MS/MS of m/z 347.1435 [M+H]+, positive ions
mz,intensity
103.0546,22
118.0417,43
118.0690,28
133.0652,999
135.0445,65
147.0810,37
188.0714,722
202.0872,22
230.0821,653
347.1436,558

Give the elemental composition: C18H22N2O3S
Major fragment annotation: 230.0821 C13H12NO3+; 188.0714 C11H10NO2+
Identify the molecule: 3-[5-(4-methoxyphenyl)-1,3-oxazol-2-yl]-1-(1,4-thiazepan-4-yl)propan-1-one
Structure, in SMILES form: COc1ccc(-c2cnc(CCC(=O)N3CCCSCC3)o2)cc1
Instrument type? Bruker timsTOF Pro 2
Collision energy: stepped 20/40/60 eV
Collision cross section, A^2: 188.0
